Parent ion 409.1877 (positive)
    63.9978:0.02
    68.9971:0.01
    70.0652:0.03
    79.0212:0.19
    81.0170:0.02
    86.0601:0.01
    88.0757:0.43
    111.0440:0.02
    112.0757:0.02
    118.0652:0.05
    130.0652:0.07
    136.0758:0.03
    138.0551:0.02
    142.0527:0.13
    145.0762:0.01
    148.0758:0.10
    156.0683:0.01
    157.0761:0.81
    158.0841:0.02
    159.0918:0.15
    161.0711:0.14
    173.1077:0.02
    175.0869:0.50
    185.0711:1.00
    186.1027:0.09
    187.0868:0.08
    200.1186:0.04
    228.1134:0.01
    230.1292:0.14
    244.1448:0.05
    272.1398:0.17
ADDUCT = [M+H]+
FORMULA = C22H24N4O4
PRECURSOR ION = C22H25N4O4+
FRAGMENTS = 272.1398 C15H18N3O2+, 230.1292 C13H16N3O+, 185.0711 C11H9N2O+, 161.0711 C9H9N2O+, 159.0918 C10H11N2+, 157.0761 C10H9N2+, 142.0527 C9H6N2+, 88.0757 C4H10NO+
RDBE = 13
CLASS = Organoheterocyclic compounds > Pyridopyrimidines
SMILES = Cc1cc(C(C)Nc2ccccc2C(=O)O)c2nc(N3CCOCC3)cc(=O)n2c1
INSTRUMENT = Orbitrap ID-X
COLLISION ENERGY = 60% (normalized)
